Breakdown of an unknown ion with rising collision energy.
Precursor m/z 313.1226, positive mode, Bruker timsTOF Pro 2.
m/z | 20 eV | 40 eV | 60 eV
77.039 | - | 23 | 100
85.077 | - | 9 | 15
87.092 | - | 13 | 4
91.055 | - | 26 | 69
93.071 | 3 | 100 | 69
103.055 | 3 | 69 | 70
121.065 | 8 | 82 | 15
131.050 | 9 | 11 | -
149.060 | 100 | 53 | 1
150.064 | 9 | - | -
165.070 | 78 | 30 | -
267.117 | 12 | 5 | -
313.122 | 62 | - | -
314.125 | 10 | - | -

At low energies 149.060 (C9H9O2+) dominates the spectrum; 77.039 (C6H5+) does so at high energies.
Question: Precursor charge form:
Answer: [M+H]+
Question: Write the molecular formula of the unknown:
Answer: C14H20N2O4S
Question: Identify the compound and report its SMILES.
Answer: Cc1ccccc1C(C(=O)O)N1CCN(S(C)(=O)=O)CC1
